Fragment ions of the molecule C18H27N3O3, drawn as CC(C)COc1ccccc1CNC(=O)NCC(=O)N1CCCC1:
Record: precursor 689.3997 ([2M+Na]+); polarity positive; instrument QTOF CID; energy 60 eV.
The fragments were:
s above 30% of base peak at m/z 356.195 [C18H27N3NaO3+].
m 5-30% at m/z 151.085 [C6H12N2NaO+], 177.064 [C7H10N2NaO2+].
w below 5% at m/z 202.119.
